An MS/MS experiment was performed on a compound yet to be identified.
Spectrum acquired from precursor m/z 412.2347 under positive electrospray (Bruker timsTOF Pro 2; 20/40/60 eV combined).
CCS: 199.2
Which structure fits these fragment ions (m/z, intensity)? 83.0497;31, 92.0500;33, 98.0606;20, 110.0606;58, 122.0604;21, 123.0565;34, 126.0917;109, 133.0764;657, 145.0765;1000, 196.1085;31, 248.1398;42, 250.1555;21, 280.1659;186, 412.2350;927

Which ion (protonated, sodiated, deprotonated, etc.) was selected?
[M+H]+
Uncharged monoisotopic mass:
411.2270
Proposed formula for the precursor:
C22H30N5O3+
Determine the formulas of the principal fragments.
280.1659 C14H22N3O3+; 145.0765 C9H9N2+; 133.0764 C8H9N2+
Label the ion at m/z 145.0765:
C9H9N2+
Loss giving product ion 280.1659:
C8H8N2
Predicted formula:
C22H29N5O3
How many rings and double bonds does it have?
11
Identify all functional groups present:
methoxy, tertiary amine, pyridine, piperidine, imidazole
Substance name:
4-methoxy-1-({8-methylimidazo[1,2-a]pyridin-3-yl}methyl)-4-[3-(oxan-4-yl)-1,2,4-oxadiazol-5-yl]piperidine
Predicted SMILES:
COC1(c2nc(C3CCOCC3)no2)CCN(Cc2cnc3c(C)cccn23)CC1
